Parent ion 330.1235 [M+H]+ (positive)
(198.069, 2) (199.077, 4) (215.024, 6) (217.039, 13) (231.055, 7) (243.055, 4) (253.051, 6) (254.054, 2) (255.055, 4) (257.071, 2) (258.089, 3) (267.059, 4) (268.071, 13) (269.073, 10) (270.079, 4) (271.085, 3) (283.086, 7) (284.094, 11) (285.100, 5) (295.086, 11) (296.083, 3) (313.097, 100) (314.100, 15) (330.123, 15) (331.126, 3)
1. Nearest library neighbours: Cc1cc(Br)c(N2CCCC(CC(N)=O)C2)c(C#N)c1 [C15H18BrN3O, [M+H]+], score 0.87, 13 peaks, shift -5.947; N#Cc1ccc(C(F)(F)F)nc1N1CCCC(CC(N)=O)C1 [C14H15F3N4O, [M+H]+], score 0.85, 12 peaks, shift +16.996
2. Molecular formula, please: C15H15F4N3O
3. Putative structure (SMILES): N#Cc1cc(F)c(C(F)(F)F)cc1N1CCCC(CC(N)=O)C1
4. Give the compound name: 2-{1-[2-cyano-4-fluoro-5-(trifluoromethyl)phenyl]piperidin-3-yl}acetamide
5. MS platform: Bruker timsTOF Pro 2
6. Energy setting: 20/40/60 eV combined
